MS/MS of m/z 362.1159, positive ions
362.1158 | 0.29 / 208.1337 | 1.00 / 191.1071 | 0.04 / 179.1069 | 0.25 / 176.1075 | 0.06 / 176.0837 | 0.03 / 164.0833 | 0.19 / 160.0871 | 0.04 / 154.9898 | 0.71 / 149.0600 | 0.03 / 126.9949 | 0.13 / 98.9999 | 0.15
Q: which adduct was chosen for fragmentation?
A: [M+H]+
Q: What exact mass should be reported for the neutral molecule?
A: 361.1081
Q: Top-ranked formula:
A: C19H20ClNO4
Q: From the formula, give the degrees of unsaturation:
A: 10
Q: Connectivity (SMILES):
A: COc1cc2c(cc1OC)CCN(C(=O)c1cc(Cl)ccc1O)CC2
Q: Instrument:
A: Bruker timsTOF Pro 2
Q: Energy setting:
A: stepped 20/40/60 eV
Q: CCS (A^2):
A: 180.9
